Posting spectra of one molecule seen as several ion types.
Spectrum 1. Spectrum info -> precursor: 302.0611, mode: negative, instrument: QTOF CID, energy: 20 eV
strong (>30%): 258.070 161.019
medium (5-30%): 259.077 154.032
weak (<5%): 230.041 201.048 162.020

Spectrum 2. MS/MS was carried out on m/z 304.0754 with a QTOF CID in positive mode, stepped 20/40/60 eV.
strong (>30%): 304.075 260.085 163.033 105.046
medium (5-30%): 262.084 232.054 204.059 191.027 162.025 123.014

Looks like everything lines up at 303.0684 from 302.0611 as [M-H]-; 303.0681 from 304.0754 as [M+H]+ neutral.
formula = C14H13N3O3S
fragments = from the [M-H]- precursor, 258.070 C13H12N3OS-, 230.041 C11H8N3OS-, 161.019 C8H5N2S-
smiles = O=C(O)C1CCCN1C(=O)c1cnc(-c2ccncc2)s1
name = (2R)-1-[2-(pyridin-4-yl)-1,3-thiazole-5-carbonyl]pyrrolidine-2-carboxylic acid
